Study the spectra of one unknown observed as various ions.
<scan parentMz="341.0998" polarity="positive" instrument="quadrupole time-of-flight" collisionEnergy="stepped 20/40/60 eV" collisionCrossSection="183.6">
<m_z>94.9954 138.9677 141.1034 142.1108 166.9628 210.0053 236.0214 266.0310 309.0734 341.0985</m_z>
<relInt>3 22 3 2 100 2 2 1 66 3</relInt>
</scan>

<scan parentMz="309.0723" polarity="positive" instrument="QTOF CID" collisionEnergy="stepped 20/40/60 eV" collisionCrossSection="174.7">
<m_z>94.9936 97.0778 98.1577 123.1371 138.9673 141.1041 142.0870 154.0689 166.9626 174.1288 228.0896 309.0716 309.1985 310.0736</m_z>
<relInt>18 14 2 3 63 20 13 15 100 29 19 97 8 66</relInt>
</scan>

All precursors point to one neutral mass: 340.0925 from 341.0998 as [M+H]+; 340.0912 from 309.0723 as [M+H-CH3OH]+.
Best-fit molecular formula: C15H20N2O3S2
Assign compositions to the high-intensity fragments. from the [M+H]+ precursor, 309.0734 C14H17N2O2S2+, 166.9628 C7H3OS2+, 138.9677 C6H3S2+
Structural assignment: COC(CN1CCN(C(=O)c2cc3sccc3s2)CC1)OC
